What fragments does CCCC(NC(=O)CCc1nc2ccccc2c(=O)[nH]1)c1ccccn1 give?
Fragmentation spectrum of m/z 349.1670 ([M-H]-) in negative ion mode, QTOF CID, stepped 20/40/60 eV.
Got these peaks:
	349.168 -> I=100 [C20H21N4O2-]
	171.057 -> I=59 [C10H7N2O-]
	199.051 -> I=26 [C11H7N2O2-]
	173.073 -> I=8 [C10H9N2O-]
	158.049 -> I=7 [C9H6N2O-]
	144.034 -> I=6 [C8H4N2O-]
	116.038 -> I=4 [C7H4N2-]
	159.056 -> I=2 [C9H7N2O-]
